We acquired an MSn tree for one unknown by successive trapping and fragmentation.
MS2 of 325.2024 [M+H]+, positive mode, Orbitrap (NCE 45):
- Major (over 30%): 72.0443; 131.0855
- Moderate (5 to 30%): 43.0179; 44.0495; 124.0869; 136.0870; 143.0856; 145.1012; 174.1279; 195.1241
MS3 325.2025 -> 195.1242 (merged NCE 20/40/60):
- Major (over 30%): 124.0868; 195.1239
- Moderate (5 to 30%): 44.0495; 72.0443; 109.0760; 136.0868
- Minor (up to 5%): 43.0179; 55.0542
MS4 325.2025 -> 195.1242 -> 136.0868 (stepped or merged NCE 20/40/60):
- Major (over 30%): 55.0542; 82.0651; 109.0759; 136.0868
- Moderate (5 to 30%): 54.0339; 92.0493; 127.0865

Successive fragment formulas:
C19H25N4O+ -(C10H10)-> C9H15N4O+ -(C2H5NO)-> C7H10N3+
1. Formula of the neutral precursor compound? C19H24N4O
2. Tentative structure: CN(C(=O)Cn1nnc2c1CCCC2)C1CCCc2ccccc21
